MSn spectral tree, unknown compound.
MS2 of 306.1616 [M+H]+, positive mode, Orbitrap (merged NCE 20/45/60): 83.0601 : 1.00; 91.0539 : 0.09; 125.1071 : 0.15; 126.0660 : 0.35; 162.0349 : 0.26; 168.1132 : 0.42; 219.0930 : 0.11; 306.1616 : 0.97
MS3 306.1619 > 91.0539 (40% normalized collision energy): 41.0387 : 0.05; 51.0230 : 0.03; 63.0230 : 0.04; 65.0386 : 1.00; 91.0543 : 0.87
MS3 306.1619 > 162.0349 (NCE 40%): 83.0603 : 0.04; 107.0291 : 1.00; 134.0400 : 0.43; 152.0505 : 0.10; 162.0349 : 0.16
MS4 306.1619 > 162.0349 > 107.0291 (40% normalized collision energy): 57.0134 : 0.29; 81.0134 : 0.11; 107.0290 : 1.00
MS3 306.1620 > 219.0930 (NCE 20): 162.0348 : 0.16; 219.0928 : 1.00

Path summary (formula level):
C16H21FN3O2+ -(C9H14FN3O2)-> C7H7+
C16H21FN3O2+ -(C7H16N2O)-> C9H5FNO+ -(C2HNO)-> C7H4F+
formula: C16H20FN3O2
smiles: CC(C)c1cc(C(=O)NC(CO)c2ccc(F)cc2)n(C)n1
